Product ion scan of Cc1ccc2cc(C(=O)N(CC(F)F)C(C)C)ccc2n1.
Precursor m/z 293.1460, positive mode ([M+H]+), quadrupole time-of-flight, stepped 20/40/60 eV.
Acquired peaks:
<peaks>
[128.051, 0.03]
[142.066, 0.04]
[143.074, 0.50]
[169.077, 0.03]
[172.077, 0.02]
[183.093, 0.03]
[211.087, 0.06]
[231.093, 0.14]
[251.100, 0.52]
[293.148, 1.00]
</peaks>
